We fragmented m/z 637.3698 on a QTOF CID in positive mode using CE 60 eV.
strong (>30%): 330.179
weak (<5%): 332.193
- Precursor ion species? [2M+Na]+
- Formula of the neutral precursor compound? C16H25N3O3
- Formula, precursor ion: C32H50N6NaO6+
- Formula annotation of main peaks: 330.179 C16H25N3NaO3+
- What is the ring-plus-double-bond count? 6
